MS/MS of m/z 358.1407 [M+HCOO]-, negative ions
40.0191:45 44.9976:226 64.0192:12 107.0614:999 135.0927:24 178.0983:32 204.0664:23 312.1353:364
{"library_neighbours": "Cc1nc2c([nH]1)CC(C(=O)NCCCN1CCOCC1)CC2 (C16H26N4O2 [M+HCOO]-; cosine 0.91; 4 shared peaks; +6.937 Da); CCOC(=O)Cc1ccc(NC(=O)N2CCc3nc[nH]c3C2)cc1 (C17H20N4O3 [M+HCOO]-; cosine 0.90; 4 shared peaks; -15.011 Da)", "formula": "C17H19N3O3", "smiles": "Cc1nc2c([nH]1)CC(C(=O)NCc1ccc3c(c1)OCO3)CC2", "instrument": "Orbitrap ID-X, MSn scans merged into one pseudo-MS2", "collision_energy": "merged NCE 15/20/40/60"}
